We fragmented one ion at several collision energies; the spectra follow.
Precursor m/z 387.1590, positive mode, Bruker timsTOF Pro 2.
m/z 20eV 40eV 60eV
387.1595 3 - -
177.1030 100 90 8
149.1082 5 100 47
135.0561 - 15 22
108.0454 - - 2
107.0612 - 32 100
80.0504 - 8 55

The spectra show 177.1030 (C10H13N2O+) as the strongest signal at low energy, with 107.0612 (C6H7N2+) taking its place at high energy.
adduct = [M+H]+
formula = C20H23ClN4O2
smiles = CCCn1ncc(C(=O)NC2CCN(c3ccc(Cl)cc3)C2=O)c1C1CC1
name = N-[1-(4-chlorophenyl)-2-oxopyrrolidin-3-yl]-5-cyclopropyl-1-propyl-1H-pyrazole-4-carboxamide
